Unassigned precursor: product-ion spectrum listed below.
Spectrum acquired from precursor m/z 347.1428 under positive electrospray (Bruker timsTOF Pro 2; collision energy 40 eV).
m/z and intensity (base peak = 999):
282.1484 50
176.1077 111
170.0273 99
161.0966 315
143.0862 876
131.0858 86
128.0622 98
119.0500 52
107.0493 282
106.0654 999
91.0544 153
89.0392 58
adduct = [M+H]+
formula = C18H22N2O3S
smiles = CC(C)Cc1ccccc1C(=O)NCc1ccc(S(N)(=O)=O)cc1
